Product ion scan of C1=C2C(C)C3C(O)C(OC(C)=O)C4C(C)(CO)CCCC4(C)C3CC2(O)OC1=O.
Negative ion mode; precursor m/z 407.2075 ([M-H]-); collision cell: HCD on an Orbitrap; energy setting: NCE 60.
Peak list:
59.013: 1000
83.050: 23
97.066: 40
106.042: 99
107.050: 30
109.065: 21
121.066: 106
123.081: 21
177.128: 63
229.159: 23
231.174: 28
243.174: 20
255.174: 40
271.169: 43
273.184: 26
303.195: 106
